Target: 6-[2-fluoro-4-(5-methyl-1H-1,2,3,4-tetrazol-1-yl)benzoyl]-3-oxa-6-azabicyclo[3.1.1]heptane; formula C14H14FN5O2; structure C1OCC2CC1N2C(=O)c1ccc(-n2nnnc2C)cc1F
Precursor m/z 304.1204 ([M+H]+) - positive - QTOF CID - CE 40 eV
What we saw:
high (>30%):
135.048,149.051,177.047
mid (5-30%):
108.024 [C6H3FN+],122.040,163.043 [C7H4FN4+],205.079,261.105
